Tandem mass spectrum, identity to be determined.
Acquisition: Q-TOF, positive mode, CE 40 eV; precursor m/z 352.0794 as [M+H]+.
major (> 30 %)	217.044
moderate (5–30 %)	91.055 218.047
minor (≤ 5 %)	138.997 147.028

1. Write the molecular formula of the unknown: C15H17N3O3S2
2. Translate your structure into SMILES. O=C(Nc1ncc(Cc2ccccc2)s1)N1CCS(=O)(=O)CC1
3. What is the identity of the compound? N-(5-benzyl-1,3-thiazol-2-yl)-1,1-dioxo-1lambda6-thiomorpholine-4-carboxamide
